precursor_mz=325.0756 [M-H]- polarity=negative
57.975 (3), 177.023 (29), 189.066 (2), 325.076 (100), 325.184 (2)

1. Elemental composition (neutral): C16H14N4O2S
2. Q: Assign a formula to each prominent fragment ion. 177.023 C7H5N4S-
3. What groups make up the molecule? amide, methoxy, benzene ring, pyridine
4. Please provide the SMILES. COc1ccc(CC(=O)Nc2nnc(-c3cccnc3)s2)cc1
5. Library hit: EiM08-38386
6. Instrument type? Orbitrap ID-X
7. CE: NCE 20
